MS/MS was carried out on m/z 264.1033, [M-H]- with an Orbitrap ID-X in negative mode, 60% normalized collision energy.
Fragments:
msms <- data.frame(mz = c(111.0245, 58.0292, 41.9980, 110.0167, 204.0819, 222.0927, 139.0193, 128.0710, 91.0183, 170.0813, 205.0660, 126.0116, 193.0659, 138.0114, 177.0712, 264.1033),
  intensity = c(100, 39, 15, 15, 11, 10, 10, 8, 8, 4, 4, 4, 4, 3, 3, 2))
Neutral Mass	265.1114
Fragments	222.0927 C12H13FNO2-; 205.0660 C12H10FO2-; 204.0819 C12H11FNO-; 128.0710 C6H10NO2-; 91.0183 C6H3O-; 58.0292 C2H4NO-; 41.9980 CNO-
Formula	C14H16FNO3
Smiles	CC(=O)N1CCC(C(=O)c2cc(F)ccc2O)CC1
